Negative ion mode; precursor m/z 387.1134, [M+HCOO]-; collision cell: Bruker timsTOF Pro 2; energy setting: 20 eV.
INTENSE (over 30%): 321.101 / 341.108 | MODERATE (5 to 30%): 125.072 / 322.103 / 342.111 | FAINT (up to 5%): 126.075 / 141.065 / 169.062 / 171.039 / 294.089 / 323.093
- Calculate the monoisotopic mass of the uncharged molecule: 342.1146
- Give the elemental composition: C16H20ClFN2O3
- Label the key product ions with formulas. 341.108 C16H19ClFN2O3-, 321.101 C16H18ClN2O3-, 125.072 C6H9N2O-
- Identity: 1-[2-(4-chloro-2-fluorophenyl)-2-methylpropanoyl]-3-hydroxypiperidine-3-carboxamide
- Give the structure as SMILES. CC(C)(C(=O)N1CCCC(O)(C(N)=O)C1)c1ccc(Cl)cc1F
